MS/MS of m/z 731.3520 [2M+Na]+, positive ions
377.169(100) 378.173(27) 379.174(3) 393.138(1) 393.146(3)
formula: C18H22N6O2
instrument: Bruker timsTOF Pro 2
collision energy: 20 eV
ccs: 260.7
